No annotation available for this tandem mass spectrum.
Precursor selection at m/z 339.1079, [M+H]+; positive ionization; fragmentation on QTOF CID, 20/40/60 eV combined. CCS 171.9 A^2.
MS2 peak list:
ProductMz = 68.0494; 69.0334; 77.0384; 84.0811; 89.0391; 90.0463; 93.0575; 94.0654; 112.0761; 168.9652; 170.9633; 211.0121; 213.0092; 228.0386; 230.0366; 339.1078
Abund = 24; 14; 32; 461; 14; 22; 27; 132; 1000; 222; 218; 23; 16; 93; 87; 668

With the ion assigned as [M+H]+, the free molecule has mass 339.1079 - 1.0073 = 338.1006.
Elemental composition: C16H23BrN2O, +3.7 ppm, RDBE 6.
Peak-by-peak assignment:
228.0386 C10H15BrN+, loss of C6H9NO
112.0761 C6H10NO+, loss of C10H14BrN
94.0654 C6H8N+, loss of C10H16BrNO
84.0811 C5H10N+, loss of C11H14BrNO; tetrahydropyridinium (piperidine type)
77.0384 C6H5+, loss of C10H19BrN2O; phenyl
Fragment-to-structure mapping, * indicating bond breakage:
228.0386 *NCC(C)(C)c1ccccc1Br
112.0761 *C(=O)C1CCNCC1
84.0811 *C1CCNCC1
77.0384 *c1ccccc1*
The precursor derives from N-[2-(2-bromophenyl)-2-methylpropyl]piperidine-4-carboxamide (C16H23BrN2O), SMILES CC(C)(CNC(=O)C1CCNCC1)c1ccccc1Br.
